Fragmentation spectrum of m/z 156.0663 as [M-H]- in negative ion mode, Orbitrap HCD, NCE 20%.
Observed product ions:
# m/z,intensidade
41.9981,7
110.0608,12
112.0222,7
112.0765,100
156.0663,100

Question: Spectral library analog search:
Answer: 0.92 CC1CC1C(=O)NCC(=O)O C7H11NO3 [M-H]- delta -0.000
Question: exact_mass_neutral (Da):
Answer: 157.0739
Question: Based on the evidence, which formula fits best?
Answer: C7H11NO3
Question: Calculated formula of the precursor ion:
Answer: C7H10NO3-
Question: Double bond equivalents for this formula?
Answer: 3
Question: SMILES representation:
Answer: O=C(O)CC1CCC(=O)NC1
